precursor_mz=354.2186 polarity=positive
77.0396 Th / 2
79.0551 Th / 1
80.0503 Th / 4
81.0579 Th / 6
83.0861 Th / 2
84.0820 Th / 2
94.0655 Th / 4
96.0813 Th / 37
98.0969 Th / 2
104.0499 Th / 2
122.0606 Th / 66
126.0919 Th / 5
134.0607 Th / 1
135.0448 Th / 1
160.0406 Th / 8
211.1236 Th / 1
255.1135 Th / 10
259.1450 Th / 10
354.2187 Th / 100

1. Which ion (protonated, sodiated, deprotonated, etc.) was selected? [M+H]+
2. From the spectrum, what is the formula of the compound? C21H27N3O2
3. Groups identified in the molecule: amide; benzene ring; piperidine
4. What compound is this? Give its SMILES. Cc1cc(C(=O)N2CCCC(C)C2)ccc1NC(=O)c1ccc(C)n1C
5. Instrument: Bruker timsTOF Pro 2
6. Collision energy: stepped 20/40/60 eV
7. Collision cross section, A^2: 196.8
